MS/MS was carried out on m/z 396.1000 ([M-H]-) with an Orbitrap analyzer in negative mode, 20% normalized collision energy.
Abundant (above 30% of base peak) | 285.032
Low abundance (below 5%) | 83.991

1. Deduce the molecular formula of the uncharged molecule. C18H18F3N3O2S
2. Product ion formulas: 285.032 C12H8F3N2OS-
3. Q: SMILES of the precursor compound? O=C(NCc1cccc(C(F)(F)F)c1)c1csc(C(=O)NC2CCCC2)n1
4. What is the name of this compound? N2-CYCLOPENTYL-N4-{[3-(TRIFLUOROMETHYL)PHENYL]METHYL}-1,3-THIAZOLE-2,4-DICARBOXAMIDE
